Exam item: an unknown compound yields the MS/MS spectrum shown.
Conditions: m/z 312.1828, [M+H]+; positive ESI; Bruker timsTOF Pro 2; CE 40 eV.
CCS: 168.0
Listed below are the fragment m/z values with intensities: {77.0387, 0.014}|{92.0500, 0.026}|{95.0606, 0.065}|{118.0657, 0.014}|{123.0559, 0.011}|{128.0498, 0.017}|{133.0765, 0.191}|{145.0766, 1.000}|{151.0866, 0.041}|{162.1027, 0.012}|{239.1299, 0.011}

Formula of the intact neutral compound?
C17H21N5O
Candidate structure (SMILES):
Cn1nccc1C1OCCC1NCc1nc2ccccc2n1C
